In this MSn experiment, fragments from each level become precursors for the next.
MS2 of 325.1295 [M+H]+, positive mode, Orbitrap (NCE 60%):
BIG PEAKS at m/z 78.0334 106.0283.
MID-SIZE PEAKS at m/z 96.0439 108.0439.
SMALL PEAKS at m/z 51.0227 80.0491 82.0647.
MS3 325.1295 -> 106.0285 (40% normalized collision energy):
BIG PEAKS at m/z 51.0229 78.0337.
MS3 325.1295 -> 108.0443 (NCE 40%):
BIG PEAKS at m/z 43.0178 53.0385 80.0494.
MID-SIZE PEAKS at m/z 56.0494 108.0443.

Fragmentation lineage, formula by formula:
C17H17N4O3+ -(C11H13N3O2)-> C6H4NO+
C17H17N4O3+ -(C11H11N3O2)-> C6H6NO+
FORMULA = C17H16N4O3
SMILES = n1cccc(C(=O)N2CCC(c3nnc(-c4ccco4)o3)CC2)c1
